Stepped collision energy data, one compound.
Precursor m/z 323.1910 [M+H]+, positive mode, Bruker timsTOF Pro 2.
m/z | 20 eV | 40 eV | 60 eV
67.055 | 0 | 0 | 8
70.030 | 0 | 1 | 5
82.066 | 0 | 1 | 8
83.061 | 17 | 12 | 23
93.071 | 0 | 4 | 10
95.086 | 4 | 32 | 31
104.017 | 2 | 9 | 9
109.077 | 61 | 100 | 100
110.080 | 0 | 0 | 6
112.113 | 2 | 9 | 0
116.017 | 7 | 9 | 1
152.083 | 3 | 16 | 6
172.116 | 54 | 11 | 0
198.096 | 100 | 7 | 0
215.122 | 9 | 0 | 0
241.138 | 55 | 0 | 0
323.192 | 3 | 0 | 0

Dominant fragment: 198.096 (C10H16NOS+) at low energy, 109.077 (C6H9N2+) at high energy.
FORMULA: C16H26N4OS
SMILES: CC(NC(=O)N1CCSC2(CCCCC2)C1)c1cnn(C)c1
